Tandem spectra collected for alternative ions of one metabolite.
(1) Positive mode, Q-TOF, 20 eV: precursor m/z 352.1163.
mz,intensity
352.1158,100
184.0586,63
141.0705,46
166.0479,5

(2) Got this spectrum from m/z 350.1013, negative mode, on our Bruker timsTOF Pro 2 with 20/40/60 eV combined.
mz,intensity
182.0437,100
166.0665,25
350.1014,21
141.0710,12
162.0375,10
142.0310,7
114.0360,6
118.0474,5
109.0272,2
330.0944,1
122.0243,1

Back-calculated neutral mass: 351.1090 from 352.1163 as [M+H]+, 351.1086 from 350.1013 as [M-H]-.
Formula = C18H16F3NO3
Fragments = from the [M+H]+ precursor, 184.0586 C6H9F3NO2+, 166.0479 C6H7F3NO+
Name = (3S,4S)-1-[2-(naphthalen-1-yl)acetyl]-4-(trifluoromethyl)pyrrolidine-3-carboxylic acid
Smiles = O=C(O)C1CN(C(=O)Cc2cccc3ccccc23)CC1C(F)(F)F
